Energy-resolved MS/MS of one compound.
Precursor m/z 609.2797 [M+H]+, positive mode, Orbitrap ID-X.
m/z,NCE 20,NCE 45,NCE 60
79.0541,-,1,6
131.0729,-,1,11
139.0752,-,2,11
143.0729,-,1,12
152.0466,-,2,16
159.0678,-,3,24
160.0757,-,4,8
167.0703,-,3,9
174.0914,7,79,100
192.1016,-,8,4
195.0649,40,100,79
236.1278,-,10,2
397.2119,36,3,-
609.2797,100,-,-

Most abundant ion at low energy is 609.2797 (C33H41N2O9+); at high energy it is 174.0914 (C11H12NO+).
FRAGMENTS: 397.2119 C23H29N2O4+, 236.1278 C13H18NO3+, 195.0649 C10H11O4+, 174.0914 C11H12NO+, 159.0678 C10H9NO+, 152.0466 C8H8O3+, 143.0729 C10H9N+, 139.0752 C8H11O2+
FORMULA: C33H40N2O9
CLASS: Yohimbine alkaloids
NAME: reserpine
SMILES: O=C(OC)C1C2CC3c4[nH]c5cc(OC)ccc5c4CCN3CC2CC(OC(=O)c2cc(OC)c(OC)c(OC)c2)C1OC
